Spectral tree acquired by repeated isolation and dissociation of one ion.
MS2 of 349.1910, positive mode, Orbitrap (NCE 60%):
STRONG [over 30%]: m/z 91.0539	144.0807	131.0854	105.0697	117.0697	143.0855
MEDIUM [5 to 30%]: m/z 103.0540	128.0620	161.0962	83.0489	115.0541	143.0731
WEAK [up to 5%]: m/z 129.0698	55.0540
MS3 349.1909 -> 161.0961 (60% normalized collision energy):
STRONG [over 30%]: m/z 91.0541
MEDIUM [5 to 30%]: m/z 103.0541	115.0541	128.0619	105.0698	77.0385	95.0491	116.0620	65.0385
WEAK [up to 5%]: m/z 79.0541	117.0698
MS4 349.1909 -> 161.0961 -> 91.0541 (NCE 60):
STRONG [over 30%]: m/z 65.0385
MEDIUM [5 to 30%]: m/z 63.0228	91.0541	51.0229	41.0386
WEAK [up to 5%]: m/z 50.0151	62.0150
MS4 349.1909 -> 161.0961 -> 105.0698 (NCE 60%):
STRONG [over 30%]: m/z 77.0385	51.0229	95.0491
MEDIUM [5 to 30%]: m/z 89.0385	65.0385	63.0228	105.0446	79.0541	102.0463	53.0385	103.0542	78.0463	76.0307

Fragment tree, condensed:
C22H25N2O2+ -(C11H12N2O)-> C11H13O+ -(C4H6O)-> C7H7+
C22H25N2O2+ -(C11H12N2O)-> C11H13O+ -(C3H4O)-> C8H9+
- Which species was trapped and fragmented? [M+H]+
- Suggest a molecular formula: C22H24N2O2
- State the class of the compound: Indoles
- Propose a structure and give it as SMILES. O=C(NCCc1c[nH]c2ccccc12)C1(c2ccccc2)CCOCC1
